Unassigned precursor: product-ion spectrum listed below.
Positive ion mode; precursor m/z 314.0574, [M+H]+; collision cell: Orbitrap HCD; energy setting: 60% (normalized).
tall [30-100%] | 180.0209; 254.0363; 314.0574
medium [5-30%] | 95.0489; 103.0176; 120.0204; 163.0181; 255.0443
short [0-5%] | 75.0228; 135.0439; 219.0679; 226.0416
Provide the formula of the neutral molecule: C17H12ClNO3. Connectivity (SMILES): COC(=O)c1ccc(Oc2ccnc3cc(Cl)ccc23)cc1.
